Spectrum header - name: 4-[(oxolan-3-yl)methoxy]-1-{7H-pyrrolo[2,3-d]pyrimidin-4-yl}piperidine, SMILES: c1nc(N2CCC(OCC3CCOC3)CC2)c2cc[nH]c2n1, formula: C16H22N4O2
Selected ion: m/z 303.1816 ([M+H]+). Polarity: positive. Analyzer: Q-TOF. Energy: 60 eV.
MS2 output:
# W, below 5%
146.072 [C8H8N3+] 201.114 [C11H13N4+] 185.083 [C10H9N4+] 135.067 [C6H7N4+] 161.083 [C8H9N4+] 107.048 [C7H7O+] 133.064 157.065
# M, 5-30%
173.083 [C9H9N4+] 159.068 [C8H7N4+] 93.045 120.056 [C6H6N3+] 91.029
# S, above 30% of base peak
147.067 [C7H7N4+] 118.040 [C6H4N3+]
CCS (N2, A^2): 166.6
